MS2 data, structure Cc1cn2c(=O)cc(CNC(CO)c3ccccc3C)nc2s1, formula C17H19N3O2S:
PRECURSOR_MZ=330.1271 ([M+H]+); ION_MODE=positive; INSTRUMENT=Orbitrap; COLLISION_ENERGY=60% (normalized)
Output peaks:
strong (>30%): 91.054 [C7H7+] 93.070 [C7H9+] 115.032 115.054 [C9H7+] 117.070 [C9H9+] 151.032 [C7H7N2S+] 167.027 [C7H7N2OS+]
medium (5-30%): 179.028 [C8H7N2OS+]
